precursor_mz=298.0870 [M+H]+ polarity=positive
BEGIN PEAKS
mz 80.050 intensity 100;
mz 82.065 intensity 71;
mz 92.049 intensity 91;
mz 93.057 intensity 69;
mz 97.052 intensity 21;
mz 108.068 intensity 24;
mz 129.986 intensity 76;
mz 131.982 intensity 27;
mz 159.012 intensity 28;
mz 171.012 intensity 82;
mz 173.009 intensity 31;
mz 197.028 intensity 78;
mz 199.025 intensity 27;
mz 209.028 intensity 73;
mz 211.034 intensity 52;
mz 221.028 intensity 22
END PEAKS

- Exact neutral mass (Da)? 297.0793
- Candidate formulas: C12H13ClFN5O (+1.5 ppm), C11H18Cl2FN3O (-4.6 ppm), C12H15N3O4S (+4.7 ppm), C15H11F4NO (+6.9 ppm), C13H16FN3S2 (+9.3 ppm); 45 CHNOPSFCl formulas within 10 ppm
- Composition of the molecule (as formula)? C12H13ClFN5O
- What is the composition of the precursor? C12H14ClFN5O+
- Write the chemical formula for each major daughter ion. 197.028 C9H7ClFN2+; 171.012 C7H5ClFN2+; 80.050 C5H6N+
- Which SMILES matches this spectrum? COC1CN(c2ncc(Cl)cc2F)CC1c1c[nH]nn1
- Which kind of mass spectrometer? Bruker timsTOF Pro 2
- Which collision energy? 40 eV
- CCS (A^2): 161.4
